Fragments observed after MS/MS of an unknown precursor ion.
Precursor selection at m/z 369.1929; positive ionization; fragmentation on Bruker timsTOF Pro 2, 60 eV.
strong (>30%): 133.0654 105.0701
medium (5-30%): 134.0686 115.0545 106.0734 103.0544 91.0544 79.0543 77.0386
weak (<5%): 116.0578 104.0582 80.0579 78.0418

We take [M+H]+, so the intact neutral weighs 369.1929 - 1.0073 = 368.1856 Da.
Mass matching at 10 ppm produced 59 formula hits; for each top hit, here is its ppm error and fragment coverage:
C17H25FN4O4 -1.0 ppm, 99%
C20H24N4O3 +2.1 ppm, 99%
C18H29N2O4P -2.4 ppm, 99%
C19H29ClN2O3 -2.8 ppm, 99%
Equal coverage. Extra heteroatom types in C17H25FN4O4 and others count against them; C20H24N4O3 stands (+2.1 ppm, RDBE 11).
With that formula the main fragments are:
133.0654 C9H9O+, loss of C11H16N4O2
115.0545 C9H7+, loss of C11H18N4O3
105.0701 C8H9+, loss of C12H16N4O3
103.0544 C8H7+, loss of C12H18N4O3
79.0543 C6H7+, loss of C14H18N4O3
Suggested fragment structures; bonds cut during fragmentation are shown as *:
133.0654 *C1OCCc2ccccc21
105.0701 *CCc1ccccc1*
103.0544 *CCc1ccccc1*
79.0543 *c1ccccc1*
Formula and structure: C20H24N4O3; COC1CC(c2nc(C3CC3)n[nH]2)N(C(=O)C2OCCc3ccccc32)C1
Note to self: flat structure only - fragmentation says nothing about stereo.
